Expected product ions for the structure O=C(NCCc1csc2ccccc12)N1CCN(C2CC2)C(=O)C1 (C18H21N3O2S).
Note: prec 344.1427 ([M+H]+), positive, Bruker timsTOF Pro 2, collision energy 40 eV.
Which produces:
>30%: 139.087, 113.108, 161.043, 84.082. 5-30%: 128.063, 96.081, 84.069, 70.066, 82.066, 111.092. <5%: 117.071, 83.062, 111.056, 85.077, 96.069.
CCS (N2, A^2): 250.6
